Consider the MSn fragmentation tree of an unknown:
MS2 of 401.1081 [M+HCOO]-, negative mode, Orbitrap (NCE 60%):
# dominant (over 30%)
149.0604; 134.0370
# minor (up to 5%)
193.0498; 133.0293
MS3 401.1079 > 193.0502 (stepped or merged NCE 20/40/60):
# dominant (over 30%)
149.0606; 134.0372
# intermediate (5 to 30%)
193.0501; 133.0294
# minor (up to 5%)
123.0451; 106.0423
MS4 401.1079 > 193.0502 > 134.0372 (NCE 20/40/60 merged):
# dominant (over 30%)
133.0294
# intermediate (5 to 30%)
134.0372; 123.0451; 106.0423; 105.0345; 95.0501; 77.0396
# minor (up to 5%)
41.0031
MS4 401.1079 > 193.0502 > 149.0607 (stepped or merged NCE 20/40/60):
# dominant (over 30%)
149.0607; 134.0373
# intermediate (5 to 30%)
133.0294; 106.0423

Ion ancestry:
C17H21O11- -(C7H12O7)-> C10H9O4- -(C2H3O2)-> C8H6O2-
C17H21O11- -(C7H12O7)-> C10H9O4- -(CO2)-> C9H9O2-
FORMULA: C16H20O9
CLASS: Organic oxygen compounds > Organooxygen compounds > Carbohydrates and carbohydrate conjugates
SMILES: COc1ccc(C=CC(=O)O)c(OC2OC(CO)C(O)C(O)C2O)c1
MAIN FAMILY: Asteraceae
